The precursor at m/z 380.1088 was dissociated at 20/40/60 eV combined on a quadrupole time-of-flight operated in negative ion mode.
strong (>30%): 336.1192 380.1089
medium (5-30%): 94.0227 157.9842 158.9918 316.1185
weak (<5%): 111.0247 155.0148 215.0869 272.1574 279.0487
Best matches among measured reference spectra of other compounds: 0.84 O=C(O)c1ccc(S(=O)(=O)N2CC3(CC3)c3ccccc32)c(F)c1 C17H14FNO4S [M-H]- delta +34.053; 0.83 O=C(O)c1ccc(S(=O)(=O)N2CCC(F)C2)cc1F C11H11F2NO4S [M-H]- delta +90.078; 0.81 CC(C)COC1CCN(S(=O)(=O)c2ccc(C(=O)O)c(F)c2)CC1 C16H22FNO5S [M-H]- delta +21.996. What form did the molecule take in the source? [M-H]-. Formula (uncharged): C17H20FN3O4S. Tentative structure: CC(C)Cn1ncc(NS(=O)(=O)c2ccc(C(=O)O)c(F)c2)c1C1CC1.
